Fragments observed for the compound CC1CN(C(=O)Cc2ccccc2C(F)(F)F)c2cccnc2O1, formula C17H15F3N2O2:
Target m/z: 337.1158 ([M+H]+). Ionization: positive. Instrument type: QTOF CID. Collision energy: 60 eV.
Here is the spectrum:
110.048 1.00, 159.042 0.86, 109.045 0.55, 95.037 0.14, 82.053 0.14, 81.045 0.12, 151.087 0.12, 78.034 0.09, 133.077 0.07, 123.092 0.06, 119.029 0.06, 93.045 0.05, 139.036 0.05, 106.065 0.05, 123.056 0.04, 132.069 0.04, 118.053 0.04, 68.050 0.03, 67.042 0.03, 96.081 0.03
CCS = 170.1
